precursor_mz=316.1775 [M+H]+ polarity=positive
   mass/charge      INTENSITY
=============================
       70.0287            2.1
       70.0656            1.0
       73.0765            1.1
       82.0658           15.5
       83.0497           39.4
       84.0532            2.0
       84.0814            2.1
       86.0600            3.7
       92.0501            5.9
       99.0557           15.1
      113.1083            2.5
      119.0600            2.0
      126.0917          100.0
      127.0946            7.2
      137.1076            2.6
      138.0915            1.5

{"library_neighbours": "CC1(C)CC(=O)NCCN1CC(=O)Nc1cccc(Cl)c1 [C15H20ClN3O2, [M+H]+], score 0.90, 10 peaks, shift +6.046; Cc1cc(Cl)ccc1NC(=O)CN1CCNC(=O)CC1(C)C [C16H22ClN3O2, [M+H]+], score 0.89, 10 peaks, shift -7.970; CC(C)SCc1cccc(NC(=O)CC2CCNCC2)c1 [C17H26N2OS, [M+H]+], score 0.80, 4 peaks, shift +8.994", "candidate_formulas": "C13H22FN5O3 (-1.4 ppm), C16H21N5O2 (+2.2 ppm), C12H26FNO7 (+2.8 ppm), C10H23F2N5O4 (-5.0 ppm), C14H20F3N5 (+10.0 ppm); 24 CHNOPSFCl formulas within 10 ppm", "formula": "C16H21N5O2", "rdbe": "9", "smiles": "Cc1ccnc(-c2noc(CN3CCNC(=O)CC3(C)C)n2)c1", "name": "7,7-dimethyl-1-{[3-(4-methylpyridin-2-yl)-1,2,4-oxadiazol-5-yl]methyl}-1,4-diazepan-5-one", "instrument": "Bruker timsTOF Pro 2", "collision_energy": "60 eV", "ccs": "169.6"}
